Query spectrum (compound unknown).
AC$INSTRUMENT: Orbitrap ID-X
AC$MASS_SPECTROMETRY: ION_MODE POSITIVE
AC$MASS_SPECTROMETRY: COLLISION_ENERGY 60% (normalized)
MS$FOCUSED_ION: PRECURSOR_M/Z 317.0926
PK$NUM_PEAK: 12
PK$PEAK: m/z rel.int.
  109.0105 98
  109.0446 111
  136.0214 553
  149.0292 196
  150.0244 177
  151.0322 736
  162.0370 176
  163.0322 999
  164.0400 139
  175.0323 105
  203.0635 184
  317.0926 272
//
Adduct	[M+H]+
Neutral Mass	316.0857
Fragments	203.0635 C11H11N2S+; 163.0322 C8H7N2S+; 151.0322 C7H7N2S+; 150.0244 C7H6N2S+; 136.0214 C7H6NS+
Formula	C14H15F3N2OS
Groups	alcohol; benzene ring; piperidine; thiazole; trifluoromethyl
Smiles	OC(C1CCN(c2nc3ccccc3s2)CC1)C(F)(F)F
